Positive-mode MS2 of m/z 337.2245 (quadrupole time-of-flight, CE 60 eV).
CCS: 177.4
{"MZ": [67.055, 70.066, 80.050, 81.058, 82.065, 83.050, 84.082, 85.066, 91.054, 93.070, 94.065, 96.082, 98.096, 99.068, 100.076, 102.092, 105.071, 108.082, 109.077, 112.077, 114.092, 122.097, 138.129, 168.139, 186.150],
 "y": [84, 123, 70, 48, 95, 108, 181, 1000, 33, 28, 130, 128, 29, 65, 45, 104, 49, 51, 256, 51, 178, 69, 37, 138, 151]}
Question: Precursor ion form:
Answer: [M+H]+
Question: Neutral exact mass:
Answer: 336.2161
Question: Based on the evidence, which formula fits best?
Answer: C17H28N4O3
Question: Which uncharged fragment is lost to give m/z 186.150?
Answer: C7H9N3O
Question: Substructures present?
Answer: urea; pyrazole
Question: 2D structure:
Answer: N(CCc1cnn(C)c1)C(=O)N(CC1CCCO1)CC1CCCO1
